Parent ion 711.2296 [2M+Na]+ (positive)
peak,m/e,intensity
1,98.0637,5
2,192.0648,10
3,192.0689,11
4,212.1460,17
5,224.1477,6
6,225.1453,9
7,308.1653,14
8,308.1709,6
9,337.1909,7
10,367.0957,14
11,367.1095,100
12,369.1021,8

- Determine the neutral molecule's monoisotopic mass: 344.1195
- Provide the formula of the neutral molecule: C18H20N2O3S
- Candidate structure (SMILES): Cc1csc(C2(NC(=O)Cc3ccc4c(c3)OCO4)CCCC2)n1
- Which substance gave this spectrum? 2-(1,3-dioxaindan-5-yl)-N-[1-(4-methyl-1,3-thiazol-2-yl)cyclopentyl]acetamide
- Instrument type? Bruker timsTOF Pro 2
- CE: 60 eV
- Collision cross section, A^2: 262.1
